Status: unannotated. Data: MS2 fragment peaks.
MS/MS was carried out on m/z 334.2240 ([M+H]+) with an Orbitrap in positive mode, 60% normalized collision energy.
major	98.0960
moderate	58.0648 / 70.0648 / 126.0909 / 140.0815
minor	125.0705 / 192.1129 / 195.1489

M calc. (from [M+H]+): 334.2240 - 1.0073 = 333.2167 Da
Within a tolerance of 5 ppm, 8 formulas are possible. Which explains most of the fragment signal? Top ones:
C17H27N5O2 +0.7 ppm, 100%
C14H28FN5O3 -2.7 ppm, 99%
C15H32N3O3P -4.2 ppm, 99%
C16H31NO6 +4.8 ppm, 88%
Coverage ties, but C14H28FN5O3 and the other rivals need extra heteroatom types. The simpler C17H27N5O2 is right (+0.7 ppm; RDBE 7).
Major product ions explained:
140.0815 C6H10N3O+, loss of C11H18N2O
126.0909 C7H12NO+, loss of C10H16N4O
98.0960 C6H12N+, loss of C11H16N4O2
70.0648 C4H8N+, loss of C13H20N4O2; pyrrolinium (proline/pyrrolidine immonium)
58.0648 C3H8N+, loss of C14H20N4O2
Best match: CN1CCCC(C(=O)N2CCC(Oc3ccc(N(C)C)nn3)C2)C1 [C17H27N5O2]
